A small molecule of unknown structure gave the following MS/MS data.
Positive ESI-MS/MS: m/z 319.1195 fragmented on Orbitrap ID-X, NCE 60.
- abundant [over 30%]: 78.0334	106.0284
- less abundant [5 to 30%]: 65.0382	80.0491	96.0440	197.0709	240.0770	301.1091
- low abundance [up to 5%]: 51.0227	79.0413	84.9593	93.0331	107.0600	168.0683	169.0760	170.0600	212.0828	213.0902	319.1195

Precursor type [M+H]+; M(neutral) = 319.1195 - 1.0073 = 318.1122 Da.
33 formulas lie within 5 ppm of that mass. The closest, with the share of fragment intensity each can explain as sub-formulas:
C10H16ClFN8O +0.8 ppm, 99%
C18H14N4O2 +1.7 ppm, 99%
C15H15FN4O3 -1.9 ppm, 99%
C10H18N6O4S +3.8 ppm, 99%
Coverage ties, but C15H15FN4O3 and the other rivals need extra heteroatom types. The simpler C18H14N4O2 is right (+1.7 ppm; RDBE 14).
Proposed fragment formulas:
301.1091 C18H13N4O+, loss of water (H2O)
240.0770 C13H10N3O2+, loss of C5H5N
197.0709 C12H9N2O+, loss of C6H6N2O
106.0284 C6H4NO+, loss of C12H11N3O
80.0491 C5H6N+, loss of C13H9N3O2
78.0334 C5H4N+, loss of C13H11N3O2
Best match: N,N'-(1,2-phenylene)dinicotinamide (C18H14N4O2), SMILES O=C(Nc1ccccc1NC(=O)c1cccnc1)c1cccnc1
